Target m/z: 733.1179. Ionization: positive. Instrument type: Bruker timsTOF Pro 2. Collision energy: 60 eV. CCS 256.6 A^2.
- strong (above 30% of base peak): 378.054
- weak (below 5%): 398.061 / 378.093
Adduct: [2M+Na]+
Neutral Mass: 355.0645
Formula: C16H18ClNO4S
